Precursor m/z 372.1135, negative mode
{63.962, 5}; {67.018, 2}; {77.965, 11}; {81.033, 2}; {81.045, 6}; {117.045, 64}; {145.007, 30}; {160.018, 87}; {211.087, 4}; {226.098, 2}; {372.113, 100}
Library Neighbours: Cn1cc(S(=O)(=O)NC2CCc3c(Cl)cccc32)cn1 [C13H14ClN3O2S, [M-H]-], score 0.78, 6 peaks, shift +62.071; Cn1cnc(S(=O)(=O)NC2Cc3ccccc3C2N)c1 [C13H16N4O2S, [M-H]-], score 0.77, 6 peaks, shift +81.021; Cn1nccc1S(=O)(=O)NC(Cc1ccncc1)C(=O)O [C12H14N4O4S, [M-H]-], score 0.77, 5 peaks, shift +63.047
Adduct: [M-H]-
Formula: C17H19N5O3S
Rdbe: 11
Groups: amide, nitrile, sulfonamide, benzene ring, piperidine, imidazole
Smiles: Cn1cnc(S(=O)(=O)N2CCC(C(=O)Nc3cccc(C#N)c3)CC2)c1
Instrument: Orbitrap ID-X
Collision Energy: merged NCE 20/45/60
